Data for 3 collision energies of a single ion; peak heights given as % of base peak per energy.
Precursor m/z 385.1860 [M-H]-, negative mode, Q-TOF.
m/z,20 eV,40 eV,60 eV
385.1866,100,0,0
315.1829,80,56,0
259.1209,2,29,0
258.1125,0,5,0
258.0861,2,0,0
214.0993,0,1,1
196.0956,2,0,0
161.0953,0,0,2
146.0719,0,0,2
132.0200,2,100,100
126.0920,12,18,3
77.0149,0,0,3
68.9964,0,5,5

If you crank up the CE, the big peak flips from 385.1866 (C18H24F3N4O2-) to 132.0200 (C6H2N3O-).
Annotate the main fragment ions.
315.1829 C17H23N4O2-, 259.1209 C13H15N4O2-, 132.0200 C6H2N3O-, 126.0920 C7H12NO-
Molecular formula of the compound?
C18H25F3N4O2
Translate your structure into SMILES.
CC(C)(C)n1cc(C#N)cc1NC(=O)N1CCC(C(C)(O)C(F)(F)F)CC1
